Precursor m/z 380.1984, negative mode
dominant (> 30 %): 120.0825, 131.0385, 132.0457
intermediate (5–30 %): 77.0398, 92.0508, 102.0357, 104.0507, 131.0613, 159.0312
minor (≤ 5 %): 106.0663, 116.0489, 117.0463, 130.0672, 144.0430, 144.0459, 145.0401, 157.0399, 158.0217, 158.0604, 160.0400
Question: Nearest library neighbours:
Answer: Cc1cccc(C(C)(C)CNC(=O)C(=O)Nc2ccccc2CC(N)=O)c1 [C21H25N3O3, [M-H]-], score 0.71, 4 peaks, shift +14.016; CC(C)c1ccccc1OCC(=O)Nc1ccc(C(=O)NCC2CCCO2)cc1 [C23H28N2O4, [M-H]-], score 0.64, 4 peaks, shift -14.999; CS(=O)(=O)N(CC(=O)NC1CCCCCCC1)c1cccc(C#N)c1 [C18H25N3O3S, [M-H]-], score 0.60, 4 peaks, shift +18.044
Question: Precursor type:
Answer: [M-H]-
Question: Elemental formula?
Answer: C22H27N3O3
Question: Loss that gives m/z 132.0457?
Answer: C14H20N2O2
Question: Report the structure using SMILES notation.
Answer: c1(C)c(C)cccc1NC(=O)CNc1ccccc1C(=O)N1CCCC1CO
Question: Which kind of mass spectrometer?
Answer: Bruker timsTOF Pro 2
Question: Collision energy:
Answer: 60 eV
Question: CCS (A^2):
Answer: 197.4
